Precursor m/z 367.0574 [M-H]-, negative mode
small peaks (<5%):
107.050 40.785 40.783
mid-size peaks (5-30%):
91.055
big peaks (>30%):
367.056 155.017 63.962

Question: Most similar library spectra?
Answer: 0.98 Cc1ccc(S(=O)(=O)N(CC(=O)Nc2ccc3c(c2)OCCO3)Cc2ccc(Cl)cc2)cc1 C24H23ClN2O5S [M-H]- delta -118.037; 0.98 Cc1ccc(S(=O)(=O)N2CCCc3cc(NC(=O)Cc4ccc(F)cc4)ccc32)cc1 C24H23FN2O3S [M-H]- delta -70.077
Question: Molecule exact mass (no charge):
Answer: 368.0653
Question: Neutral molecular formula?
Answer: C19H16N2O2S2
Question: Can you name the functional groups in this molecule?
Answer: aniline nitrogen; nitrile; sulfonamide; benzene ring; thiophene
Question: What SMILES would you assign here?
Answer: Cc1ccc(S(=O)(=O)Nc2cc(-c3ccc(C#N)s3)ccc2C)cc1
Question: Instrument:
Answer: Orbitrap ID-X
Question: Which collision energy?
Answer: merged NCE 20/45/60
